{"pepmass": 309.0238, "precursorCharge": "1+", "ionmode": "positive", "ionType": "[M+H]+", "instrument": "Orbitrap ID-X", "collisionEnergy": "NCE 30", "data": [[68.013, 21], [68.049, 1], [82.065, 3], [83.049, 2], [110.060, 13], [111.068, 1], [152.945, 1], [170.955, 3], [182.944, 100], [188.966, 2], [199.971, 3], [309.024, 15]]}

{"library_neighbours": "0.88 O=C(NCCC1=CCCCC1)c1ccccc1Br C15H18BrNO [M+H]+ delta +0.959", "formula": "C13H13BrN2O2", "rdbe": "8", "smiles": "O=C1C=C(NNC(=O)c2ccccc2Br)CCC1"}
